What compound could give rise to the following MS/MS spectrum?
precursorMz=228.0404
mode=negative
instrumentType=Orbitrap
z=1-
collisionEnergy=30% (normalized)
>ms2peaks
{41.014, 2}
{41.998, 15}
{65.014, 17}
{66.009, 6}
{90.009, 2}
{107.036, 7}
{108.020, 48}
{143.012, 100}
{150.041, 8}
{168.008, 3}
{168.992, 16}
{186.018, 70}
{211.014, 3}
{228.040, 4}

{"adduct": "[M-H]-", "formula": "C6H8ClN7O", "groups": "guanidine, aryl chloride", "smiles": "n1c(Cl)c(N)nc(N)c1C(=O)N=C(N)N", "name": "Amiloride"}
